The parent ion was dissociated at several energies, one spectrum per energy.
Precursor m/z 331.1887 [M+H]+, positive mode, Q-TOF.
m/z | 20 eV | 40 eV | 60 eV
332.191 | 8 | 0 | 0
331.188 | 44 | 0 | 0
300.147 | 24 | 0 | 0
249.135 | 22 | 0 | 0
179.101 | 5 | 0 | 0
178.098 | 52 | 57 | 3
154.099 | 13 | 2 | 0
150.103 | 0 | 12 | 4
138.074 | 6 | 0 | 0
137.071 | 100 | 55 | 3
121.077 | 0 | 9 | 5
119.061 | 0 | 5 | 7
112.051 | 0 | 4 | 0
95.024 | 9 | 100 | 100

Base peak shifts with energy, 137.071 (C7H9N2O+) first, then 95.024 (C4H3N2O+) at the top of the ramp.
1. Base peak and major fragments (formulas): 300.147 C15H18N5O2+, 249.135 C12H17N4O2+, 178.098 C9H12N3O+, 154.099 C7H12N3O+, 150.103 C8H12N3+, 137.071 C7H9N2O+, 95.024 C4H3N2O+
2. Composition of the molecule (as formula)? C16H22N6O2
3. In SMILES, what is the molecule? CC(C)n1cc(C(=O)NC2CC(=O)N(C)C2c2ccnn2C)cn1
